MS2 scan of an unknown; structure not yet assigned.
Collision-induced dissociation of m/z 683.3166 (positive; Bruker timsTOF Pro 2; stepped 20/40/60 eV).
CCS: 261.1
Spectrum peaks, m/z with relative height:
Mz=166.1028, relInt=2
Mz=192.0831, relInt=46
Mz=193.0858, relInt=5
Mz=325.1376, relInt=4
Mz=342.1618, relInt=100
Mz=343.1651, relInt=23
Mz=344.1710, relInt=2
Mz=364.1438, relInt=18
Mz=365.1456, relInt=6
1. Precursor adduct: [2M+H]+
2. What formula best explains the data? C19H20FN3O2
3. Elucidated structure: Fc1cc(C(=O)Nc2ccc(CC(N)=O)cc2)ccc1N1CCCC1
